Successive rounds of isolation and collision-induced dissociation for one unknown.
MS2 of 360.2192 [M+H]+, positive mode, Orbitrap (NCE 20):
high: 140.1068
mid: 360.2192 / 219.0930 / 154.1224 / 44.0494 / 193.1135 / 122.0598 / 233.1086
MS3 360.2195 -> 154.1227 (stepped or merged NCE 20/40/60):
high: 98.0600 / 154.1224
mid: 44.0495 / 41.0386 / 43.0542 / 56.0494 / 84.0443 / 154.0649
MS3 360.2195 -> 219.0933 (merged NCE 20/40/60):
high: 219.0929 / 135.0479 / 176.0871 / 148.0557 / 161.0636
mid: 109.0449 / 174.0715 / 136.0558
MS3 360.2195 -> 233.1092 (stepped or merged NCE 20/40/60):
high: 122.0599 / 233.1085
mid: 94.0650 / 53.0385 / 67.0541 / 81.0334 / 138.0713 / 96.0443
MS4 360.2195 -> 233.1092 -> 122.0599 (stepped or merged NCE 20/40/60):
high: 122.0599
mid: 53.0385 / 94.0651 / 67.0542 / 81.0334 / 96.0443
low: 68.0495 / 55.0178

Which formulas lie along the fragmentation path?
C19H27FN5O+ -(C7H15N3)-> C12H12FN2O+
Formula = C19H26FN5O
Smiles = CC(C)CCn1cc(C(=O)N2CCN(c3cccc(F)c3)CC2C)nn1
